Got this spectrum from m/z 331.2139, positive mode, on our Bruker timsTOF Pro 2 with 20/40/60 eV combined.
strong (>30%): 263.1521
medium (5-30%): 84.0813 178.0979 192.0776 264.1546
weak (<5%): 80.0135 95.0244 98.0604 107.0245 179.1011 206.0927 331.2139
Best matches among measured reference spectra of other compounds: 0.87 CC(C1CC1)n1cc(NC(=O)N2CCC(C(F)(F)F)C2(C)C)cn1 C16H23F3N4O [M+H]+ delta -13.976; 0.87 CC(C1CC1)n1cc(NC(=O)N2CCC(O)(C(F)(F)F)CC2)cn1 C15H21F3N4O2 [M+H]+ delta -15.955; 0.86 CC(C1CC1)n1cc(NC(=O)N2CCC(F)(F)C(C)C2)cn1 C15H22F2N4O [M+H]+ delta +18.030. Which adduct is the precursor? [M+H]+. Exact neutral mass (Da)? 330.2056. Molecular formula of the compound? C18H26N4O2. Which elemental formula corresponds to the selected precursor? C18H27N4O2+. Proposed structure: CC(C1CC1)N(C(=O)Cn1cc(C(=O)N2CCCC2)cn1)C1CC1.
